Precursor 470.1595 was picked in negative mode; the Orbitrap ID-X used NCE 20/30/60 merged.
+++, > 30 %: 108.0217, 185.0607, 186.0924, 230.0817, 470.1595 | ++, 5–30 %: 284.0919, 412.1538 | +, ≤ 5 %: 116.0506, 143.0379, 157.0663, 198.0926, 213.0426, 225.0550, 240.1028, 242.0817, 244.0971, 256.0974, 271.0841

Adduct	[M-H]-
Neutral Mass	471.1682
Formula	C28H25NO6
Groups	carboxylic acid; ketone; benzene ring; indole
Smiles	CC(C)C(=O)c1cn(CC(=O)COc2ccc(Oc3ccccc3)cc2)c2ccc(C(=O)O)cc12
